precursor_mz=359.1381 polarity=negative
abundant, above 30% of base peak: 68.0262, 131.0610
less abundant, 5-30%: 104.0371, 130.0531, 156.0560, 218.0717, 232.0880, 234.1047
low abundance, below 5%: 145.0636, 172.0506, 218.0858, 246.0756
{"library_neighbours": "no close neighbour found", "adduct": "[M-H]-", "candidate_formulas": "C18H16N8O (+1.9 ppm), C10H26ClN6O4P (+3.4 ppm), C14H21F5N2O3 (-5.2 ppm), C13H16F4N8 (+5.5 ppm); 85 CHNOPSFCl formulas within 10 ppm", "formula": "C18H16N8O", "smiles": "Cc1nnnn1-c1cccc(NC(=O)c2ccccc2Cn2cncn2)c1", "instrument": "Bruker timsTOF Pro 2", "collision_energy": "60 eV", "ccs": "188.1"}
